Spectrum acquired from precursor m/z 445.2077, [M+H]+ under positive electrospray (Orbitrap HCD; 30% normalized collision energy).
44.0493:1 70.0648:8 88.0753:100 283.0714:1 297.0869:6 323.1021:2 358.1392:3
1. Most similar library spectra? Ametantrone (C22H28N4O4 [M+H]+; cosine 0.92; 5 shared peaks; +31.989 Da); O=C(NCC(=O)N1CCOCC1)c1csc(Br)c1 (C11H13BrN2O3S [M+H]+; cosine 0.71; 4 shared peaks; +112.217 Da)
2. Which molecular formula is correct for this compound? C22H28N4O6
3. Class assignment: Anthracenes / Anthraquinones
4. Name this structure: mitoxantrone
5. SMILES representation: O=C1c2c(O)ccc(O)c2C(=O)c2c(NCCNCCO)ccc(NCCNCCO)c21
